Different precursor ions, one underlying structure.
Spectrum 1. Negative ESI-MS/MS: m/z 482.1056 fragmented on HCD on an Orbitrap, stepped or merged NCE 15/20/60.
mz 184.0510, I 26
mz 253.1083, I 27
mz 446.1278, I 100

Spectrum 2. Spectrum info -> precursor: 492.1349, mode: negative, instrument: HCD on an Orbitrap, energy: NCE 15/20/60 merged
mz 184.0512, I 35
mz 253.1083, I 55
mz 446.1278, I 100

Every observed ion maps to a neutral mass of 447.1362 from 482.1056 as [M+Cl]-; 447.1367 from 492.1349 as [M+HCOO]-.
formula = C23H21N5O3S
fragments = from the [M+Cl]- precursor, 446.1278 C23H20N5O3S-
class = Organoheterocyclic compounds > Diazinanes > Piperazines
smiles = S=C(NCc1ccc2c(c1)OCO2)N1CCN(c2ncnc3c2oc2ccccc23)CC1
name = Amuvatinib
